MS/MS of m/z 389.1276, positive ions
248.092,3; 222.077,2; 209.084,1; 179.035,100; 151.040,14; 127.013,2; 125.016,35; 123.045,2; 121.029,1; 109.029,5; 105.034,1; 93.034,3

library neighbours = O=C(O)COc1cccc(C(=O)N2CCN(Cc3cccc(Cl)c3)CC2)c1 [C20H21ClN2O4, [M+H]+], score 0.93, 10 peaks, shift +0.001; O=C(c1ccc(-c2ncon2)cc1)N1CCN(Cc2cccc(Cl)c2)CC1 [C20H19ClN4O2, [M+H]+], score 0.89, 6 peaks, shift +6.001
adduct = [M+H]+
formula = C20H21ClN2O4
diagnostic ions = 125.016 = chlorobenzyl
smiles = O=C(O)COc1cccc(C(=O)N2CCN(Cc3ccccc3Cl)CC2)c1
instrument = Bruker timsTOF Pro 2
collision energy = 40 eV
ccs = 192.4
